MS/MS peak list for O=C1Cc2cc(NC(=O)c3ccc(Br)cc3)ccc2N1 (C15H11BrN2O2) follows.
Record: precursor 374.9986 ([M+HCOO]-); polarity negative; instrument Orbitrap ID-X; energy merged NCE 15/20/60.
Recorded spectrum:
high (above 30% of base peak)	78.9182 [Br-], 173.0348 [C9H5N2O2-], 328.9919 [C15H10BrN2O2-]
